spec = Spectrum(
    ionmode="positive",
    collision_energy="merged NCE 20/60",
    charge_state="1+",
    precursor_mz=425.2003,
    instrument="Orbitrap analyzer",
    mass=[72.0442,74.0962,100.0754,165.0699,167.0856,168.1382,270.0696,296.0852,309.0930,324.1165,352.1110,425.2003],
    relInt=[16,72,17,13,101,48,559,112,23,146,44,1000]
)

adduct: [M+H]+
formula: C23H28N4O2S
fragments: 324.1165 C18H18N3OS+; 296.0852 C16H14N3OS+; 270.0696 C14H12N3OS+; 168.1382 C10H18NO+; 74.0962 C4H12N+
smiles: CCN(CC)C(=O)C1CCN(c2nc3ccc(-c4cccc(OC)c4)nc3s2)CC1
name: N,N-DIETHYL-1-[5-(3-METHOXYPHENYL)-[1,3]THIAZOLO[5,4-B]PYRIDIN-2-YL]PIPERIDINE-4-CARBOXAMIDE
